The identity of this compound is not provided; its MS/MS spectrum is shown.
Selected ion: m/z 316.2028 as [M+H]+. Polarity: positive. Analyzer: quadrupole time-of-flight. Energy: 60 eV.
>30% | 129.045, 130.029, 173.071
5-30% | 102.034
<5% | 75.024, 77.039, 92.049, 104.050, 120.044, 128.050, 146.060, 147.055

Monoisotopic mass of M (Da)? 315.1947
Elemental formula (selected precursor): C18H26N3O2+
Formula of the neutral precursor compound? C18H25N3O2
Determine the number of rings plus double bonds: 8
Functional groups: alcohol, tertiary amine, benzene ring, pyrimidine
What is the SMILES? CC1(C)CC(O)CCN(CCn2cnc3ccccc3c2=O)C1
So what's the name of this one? 3-[2-(5-hydroxy-3,3-dimethylazepan-1-yl)ethyl]-3,4-dihydroquinazolin-4-one
